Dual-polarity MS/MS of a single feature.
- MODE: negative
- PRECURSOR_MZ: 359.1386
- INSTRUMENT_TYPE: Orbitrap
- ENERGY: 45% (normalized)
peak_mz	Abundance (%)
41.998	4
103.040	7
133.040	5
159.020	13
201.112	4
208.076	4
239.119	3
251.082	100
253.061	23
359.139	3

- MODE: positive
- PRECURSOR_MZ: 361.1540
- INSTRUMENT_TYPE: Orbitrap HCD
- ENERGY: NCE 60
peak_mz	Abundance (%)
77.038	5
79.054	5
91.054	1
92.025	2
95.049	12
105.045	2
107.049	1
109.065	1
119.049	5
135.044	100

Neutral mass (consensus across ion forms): 360.1459 from 359.1386 as [M-H]-, 360.1467 from 361.1540 as [M+H]+
From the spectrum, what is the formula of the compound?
C22H20N2O3
Top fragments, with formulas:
from the [M-H]- precursor, 253.061 C14H9N2O3-; 251.082 C15H11N2O2-; 159.020 C8H3N2O2-; 133.040 C7H5N2O-; 41.998 CNO-
Structure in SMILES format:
COc1ccccc1C(=O)Nc1cccc(NC(=O)c2cccc(C)c2)c1
